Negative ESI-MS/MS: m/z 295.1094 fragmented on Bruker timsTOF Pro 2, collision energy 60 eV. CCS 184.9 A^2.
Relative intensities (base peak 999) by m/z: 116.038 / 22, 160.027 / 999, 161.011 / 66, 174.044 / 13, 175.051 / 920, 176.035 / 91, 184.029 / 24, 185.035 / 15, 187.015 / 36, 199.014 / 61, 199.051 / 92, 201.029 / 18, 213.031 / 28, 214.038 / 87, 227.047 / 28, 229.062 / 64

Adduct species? [M-H]-. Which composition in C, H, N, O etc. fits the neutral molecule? C17H16N2O3. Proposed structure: CN1C(=O)c2ccc(NC(=O)C3CC4C=CC3C4)cc2C1=O.
